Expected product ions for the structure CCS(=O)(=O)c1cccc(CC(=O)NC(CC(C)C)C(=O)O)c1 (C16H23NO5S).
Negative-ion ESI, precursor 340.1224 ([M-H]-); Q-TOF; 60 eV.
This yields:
Large | 130.087 [C6H12NO2-]
Medium | 116.026 [C8H4O-]; 154.011 [C7H6O2S-]
Small | 63.964; 93.000; 209.028 [C10H9O3S-]
